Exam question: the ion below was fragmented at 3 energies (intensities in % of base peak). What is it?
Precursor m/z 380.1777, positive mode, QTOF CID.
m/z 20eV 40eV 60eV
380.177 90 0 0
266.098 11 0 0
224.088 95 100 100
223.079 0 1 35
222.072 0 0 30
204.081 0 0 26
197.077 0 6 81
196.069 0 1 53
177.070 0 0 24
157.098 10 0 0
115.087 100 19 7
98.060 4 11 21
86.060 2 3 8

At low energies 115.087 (C5H11N2O+) dominates the spectrum; 224.088 (C15H11FN+) does so at high energies.
adduct	[M+H]+
fragments	266.098 C17H13FNO+; 224.088 C15H11FN+; 223.079 C15H10FN+; 222.072 C15H9FN+; 204.081 C15H10N+; 177.070 C14H9+; 115.087 C5H11N2O+; 98.060 C5H8NO+
formula	C22H22FN3O2
smiles	c1ccc2c(CCC(=O)N3CCC(C(N)=O)C3)c(-c3ccc(F)cc3)[nH]c2c1
